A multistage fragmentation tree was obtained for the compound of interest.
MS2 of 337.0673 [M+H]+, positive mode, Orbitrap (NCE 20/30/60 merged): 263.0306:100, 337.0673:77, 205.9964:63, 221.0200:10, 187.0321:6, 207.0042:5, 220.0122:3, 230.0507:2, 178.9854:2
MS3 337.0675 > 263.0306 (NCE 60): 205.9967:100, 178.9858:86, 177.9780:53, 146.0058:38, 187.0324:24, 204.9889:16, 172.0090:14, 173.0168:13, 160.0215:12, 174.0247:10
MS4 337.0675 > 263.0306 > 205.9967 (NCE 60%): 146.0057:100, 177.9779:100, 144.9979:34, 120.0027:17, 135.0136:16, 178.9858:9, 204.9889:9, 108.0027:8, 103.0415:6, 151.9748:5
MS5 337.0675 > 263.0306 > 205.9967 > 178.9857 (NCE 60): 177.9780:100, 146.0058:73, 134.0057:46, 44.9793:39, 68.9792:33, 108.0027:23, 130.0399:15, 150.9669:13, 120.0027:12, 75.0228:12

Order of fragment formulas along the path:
C15H17N2O3S2+ -(C3H6O2)-> C12H11N2OS2+ -(C3H5O)-> C9H6N2S2+ -(CHN)-> C8H5NS2+
1. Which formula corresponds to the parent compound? C15H16N2O3S2
2. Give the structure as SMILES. CCOC(=O)C1CCc2sc3ncnc(SCC(C)=O)c3c21
